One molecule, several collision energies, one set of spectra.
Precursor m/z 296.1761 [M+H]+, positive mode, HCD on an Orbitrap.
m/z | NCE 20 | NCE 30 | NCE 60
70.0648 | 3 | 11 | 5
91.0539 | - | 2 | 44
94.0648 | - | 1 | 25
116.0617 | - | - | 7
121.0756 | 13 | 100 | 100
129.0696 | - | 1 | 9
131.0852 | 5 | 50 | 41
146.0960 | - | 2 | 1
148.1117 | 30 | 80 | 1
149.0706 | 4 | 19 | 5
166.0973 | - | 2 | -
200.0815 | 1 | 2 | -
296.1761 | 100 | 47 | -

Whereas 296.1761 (C18H22N3O+) is the most intense fragment under gentle conditions, 121.0756 (C7H9N2+) prevails under harsh ones.
For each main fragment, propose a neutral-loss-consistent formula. 149.0706 C8H9N2O+, 148.1117 C10H14N+, 131.0852 C10H11+, 121.0756 C7H9N2+, 94.0648 C6H8N+, 91.0539 C7H7+, 70.0648 C4H8N+. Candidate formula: C18H21N3O. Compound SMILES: C1c2cn[nH]c2CCC1C(=O)N1CCCC1c1ccccc1.
